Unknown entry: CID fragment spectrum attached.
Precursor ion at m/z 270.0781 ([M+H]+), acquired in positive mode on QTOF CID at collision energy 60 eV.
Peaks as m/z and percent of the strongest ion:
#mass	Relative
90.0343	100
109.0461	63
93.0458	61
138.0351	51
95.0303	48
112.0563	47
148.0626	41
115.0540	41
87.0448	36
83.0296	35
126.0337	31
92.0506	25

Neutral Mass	269.0700
Precursor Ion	C12H13FNO5+
Fragments	138.0351 C7H5FNO+, 112.0563 C6H7FN+, 109.0461 C7H6F+, 95.0303 C6H4F+, 90.0343 C6H4N+
Diagnostic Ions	109.0461 = fluorobenzyl
Formula	C12H12FNO5
Rdbe	7
Groups	carboxylic acid; amide; benzene ring; aryl fluoride
Smiles	c1cc(C(=O)O)cc(F)c1NC(=O)C1COCCO1
Name	4-(1,4-dioxane-2-amido)-3-fluorobenzoic acid
